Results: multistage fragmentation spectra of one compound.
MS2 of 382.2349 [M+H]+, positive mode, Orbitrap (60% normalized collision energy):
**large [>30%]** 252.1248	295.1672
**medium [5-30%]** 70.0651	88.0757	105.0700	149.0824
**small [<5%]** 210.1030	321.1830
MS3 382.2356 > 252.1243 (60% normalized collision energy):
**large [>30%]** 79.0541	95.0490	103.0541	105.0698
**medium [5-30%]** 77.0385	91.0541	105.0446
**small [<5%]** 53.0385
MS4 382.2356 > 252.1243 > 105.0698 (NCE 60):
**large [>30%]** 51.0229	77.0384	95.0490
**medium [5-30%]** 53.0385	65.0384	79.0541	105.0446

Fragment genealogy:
C20H28N7O+ -(C6H14N2O)-> C14H14N5+ -(C6H5N5)-> C8H9+
1. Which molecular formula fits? C20H27N7O
2. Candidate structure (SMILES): Cc1ccc(Nc2nc(N3CCN(CCO)CC3)nc3c2cnn3C)cc1C
